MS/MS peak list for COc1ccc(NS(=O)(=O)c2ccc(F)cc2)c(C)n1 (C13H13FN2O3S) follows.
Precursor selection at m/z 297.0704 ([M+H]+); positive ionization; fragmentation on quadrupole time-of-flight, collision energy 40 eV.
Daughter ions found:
big peaks, 30-100%: 123.056
mid-size peaks, 5-30%: 96.045, 138.079
small peaks, 0-5%: 95.061
